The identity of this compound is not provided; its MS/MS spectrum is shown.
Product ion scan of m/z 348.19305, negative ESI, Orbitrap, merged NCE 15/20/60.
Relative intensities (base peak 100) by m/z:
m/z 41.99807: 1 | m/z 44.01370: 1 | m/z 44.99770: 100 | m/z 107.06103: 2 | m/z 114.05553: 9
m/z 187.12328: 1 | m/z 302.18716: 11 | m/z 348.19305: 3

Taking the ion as [M+HCOO]-, the neutral mass is 348.19305 - 44.9982 = 303.1948 Da.
Elemental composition C17H25N3O2 (+0.6 ppm, RDBE 7), picked from 6 formulas within 5 ppm.
Breaking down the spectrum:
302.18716 C17H24N3O2-, loss of formic acid from the adduct (CH2O2)
114.05553 C5H8NO2-, loss of C13H18N2O2
Q: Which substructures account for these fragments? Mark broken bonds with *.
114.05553 *C(=O)NCCC(C)O
Candidate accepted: CC(O)CCNC(=O)Nc1ccccc1N1CC2CCC1C2, C17H25N3O2.
